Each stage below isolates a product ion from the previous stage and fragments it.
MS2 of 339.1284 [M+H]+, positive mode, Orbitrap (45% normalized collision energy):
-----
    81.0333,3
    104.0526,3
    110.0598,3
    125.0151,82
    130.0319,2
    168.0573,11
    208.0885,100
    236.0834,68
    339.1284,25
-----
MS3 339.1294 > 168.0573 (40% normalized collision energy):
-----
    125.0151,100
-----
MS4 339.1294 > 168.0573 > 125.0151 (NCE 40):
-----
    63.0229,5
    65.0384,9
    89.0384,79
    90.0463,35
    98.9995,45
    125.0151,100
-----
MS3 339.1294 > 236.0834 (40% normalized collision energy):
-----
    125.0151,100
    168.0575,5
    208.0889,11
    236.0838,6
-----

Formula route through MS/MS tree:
C17H24ClN2OS+ -(C8H13NOS)-> C9H11ClN+ -(C2H5N)-> C7H6Cl+
C17H24ClN2OS+ -(C4H9NS)-> C13H15ClNO+
{"formula": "C17H23ClN2OS", "smiles": "O=C(C1CCCN(Cc2ccccc2Cl)C1)N1CCSCC1"}
